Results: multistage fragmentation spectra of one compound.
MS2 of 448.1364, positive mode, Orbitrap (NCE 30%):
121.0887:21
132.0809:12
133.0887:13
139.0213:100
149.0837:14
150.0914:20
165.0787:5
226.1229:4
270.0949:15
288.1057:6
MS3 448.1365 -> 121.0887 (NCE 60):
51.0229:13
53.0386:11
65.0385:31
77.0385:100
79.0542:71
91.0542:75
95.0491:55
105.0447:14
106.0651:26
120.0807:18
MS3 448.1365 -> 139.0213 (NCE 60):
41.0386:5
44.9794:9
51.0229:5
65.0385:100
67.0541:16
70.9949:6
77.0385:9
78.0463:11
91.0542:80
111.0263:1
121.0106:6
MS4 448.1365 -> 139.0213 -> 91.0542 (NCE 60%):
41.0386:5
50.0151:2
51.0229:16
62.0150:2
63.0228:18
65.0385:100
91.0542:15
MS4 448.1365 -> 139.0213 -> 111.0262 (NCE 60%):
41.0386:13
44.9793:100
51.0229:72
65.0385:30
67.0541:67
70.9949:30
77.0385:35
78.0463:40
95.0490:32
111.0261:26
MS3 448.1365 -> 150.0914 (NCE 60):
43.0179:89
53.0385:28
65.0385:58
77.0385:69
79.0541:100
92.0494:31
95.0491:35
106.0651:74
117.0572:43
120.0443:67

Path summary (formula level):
C21H26N3O4S2+ -(C14H19N3O3S)-> C7H7OS+ -(OS)-> C7H7+
C21H26N3O4S2+ -(C14H19N3O3S)-> C7H7OS+ -(CO)-> C6H7S+
adduct: [M+H]+
formula: C21H25N3O4S2
smiles: Cc1ccc(S(=O)(=O)N(C)c2c(C)ccc(S(=O)(=O)n3nc(C)cc3C)c2C)cc1
